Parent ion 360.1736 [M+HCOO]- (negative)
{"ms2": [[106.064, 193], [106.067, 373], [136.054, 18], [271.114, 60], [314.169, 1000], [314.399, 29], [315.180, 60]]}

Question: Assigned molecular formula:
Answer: C18H22FN3O
Question: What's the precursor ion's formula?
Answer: C19H23FN3O3-
Question: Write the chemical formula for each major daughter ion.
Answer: 314.169 C18H21FN3O-
Question: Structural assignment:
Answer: C1CC1c1cc[nH]c1C(=O)NCc1ccc(CN(C)C)c(F)c1
Question: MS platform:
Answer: Bruker timsTOF Pro 2
Question: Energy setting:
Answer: 40 eV
Question: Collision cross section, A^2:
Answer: 195.1
